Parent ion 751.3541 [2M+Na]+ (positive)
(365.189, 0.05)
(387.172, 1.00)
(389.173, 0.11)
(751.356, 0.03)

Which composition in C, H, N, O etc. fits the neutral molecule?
C19H28N2O3S
Instrument:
Bruker timsTOF Pro 2
Which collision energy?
20 eV
CCS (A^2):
274.5
